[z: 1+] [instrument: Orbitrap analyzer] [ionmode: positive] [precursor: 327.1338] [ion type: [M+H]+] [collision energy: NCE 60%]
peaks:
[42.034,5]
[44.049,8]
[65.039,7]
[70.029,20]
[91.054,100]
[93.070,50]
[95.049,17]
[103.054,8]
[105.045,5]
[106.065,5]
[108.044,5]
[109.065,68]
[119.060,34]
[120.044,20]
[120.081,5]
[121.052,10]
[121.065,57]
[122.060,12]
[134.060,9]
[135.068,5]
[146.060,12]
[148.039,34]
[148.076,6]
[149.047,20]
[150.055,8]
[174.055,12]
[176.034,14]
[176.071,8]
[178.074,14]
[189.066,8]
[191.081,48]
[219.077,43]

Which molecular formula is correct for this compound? C18H18N2O4
SMILES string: Cc1cccc(OCC(=O)Nc2ccc3c(c2)C(=O)NCCO3)c1
